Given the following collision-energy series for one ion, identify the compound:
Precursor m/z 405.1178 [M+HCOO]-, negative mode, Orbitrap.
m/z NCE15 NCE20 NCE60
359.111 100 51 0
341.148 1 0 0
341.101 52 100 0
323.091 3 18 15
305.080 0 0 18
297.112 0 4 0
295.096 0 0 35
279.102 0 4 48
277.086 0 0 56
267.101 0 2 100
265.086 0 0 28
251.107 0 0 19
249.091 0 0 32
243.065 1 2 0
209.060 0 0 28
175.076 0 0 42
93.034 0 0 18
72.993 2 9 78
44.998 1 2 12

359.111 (C19H19O7-) is most intense at low collision energy but is overtaken by 267.101 (C17H15O3-) at high collision energy.
Fragments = 359.111 C19H19O7-; 341.101 C19H17O6-; 323.091 C19H15O5-; 305.080 C19H13O4-; 295.096 C18H15O4-; 279.102 C18H15O3-; 277.086 C18H13O3-; 267.101 C17H15O3-
Formula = C19H20O7
Smiles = CC1CC(=O)C2C(O)(C1)CC(O)C13OC21C(=O)c1cccc(O)c1C3O
